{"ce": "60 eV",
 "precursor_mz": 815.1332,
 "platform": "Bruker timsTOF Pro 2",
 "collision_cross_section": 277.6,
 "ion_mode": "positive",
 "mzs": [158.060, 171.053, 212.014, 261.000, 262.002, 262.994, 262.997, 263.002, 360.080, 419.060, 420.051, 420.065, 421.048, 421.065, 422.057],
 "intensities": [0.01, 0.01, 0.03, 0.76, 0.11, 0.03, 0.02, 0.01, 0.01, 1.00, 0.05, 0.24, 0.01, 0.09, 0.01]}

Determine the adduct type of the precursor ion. [2M+Na]+
Exact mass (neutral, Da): 396.0715
Based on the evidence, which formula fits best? C19H16N4O2S2
Rings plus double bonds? 14
Structure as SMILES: c1(Nc2nnc(SCc3ncc(-c4ccccc4)o3)s2)ccccc1OC
